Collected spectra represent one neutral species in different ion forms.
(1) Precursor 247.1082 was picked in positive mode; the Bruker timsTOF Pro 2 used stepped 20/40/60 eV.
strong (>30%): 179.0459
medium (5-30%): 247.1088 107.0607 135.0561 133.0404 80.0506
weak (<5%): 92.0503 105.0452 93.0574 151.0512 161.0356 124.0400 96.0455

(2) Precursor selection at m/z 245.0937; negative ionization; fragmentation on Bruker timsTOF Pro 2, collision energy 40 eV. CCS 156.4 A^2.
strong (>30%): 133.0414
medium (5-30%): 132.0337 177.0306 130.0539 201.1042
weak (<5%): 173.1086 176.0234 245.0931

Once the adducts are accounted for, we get 246.1009 from 247.1082 as [M+H]+; 246.1010 from 245.0937 as [M-H]-.
formula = C13H14N2O3
fragments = from the [M-H]- precursor, 201.1042 C12H13N2O-; 177.0306 C8H5N2O3-; 133.0414 C7H5N2O-; 132.0337 C7H4N2O-; 130.0539 C8H6N2-
smiles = O=C(O)c1ccc2c(c1)[nH]c(=O)n2C1CCCC1
